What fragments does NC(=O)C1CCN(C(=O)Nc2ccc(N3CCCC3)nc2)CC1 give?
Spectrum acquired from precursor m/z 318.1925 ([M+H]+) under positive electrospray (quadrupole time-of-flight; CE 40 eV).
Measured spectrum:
{148.0511 | 17% / 188.0828 | 14% / 190.0983 | 100%}
CCS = 182.9
